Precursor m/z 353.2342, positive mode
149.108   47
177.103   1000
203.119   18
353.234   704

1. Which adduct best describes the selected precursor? [M+H]+
2. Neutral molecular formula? C21H28N4O
3. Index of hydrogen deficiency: 10
4. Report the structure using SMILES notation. CCCn1ncc(C(=O)NCC2CCN(c3ccccc3)C2)c1C1CC1
5. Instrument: Bruker timsTOF Pro 2
6. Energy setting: 20 eV
7. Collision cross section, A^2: 190.3
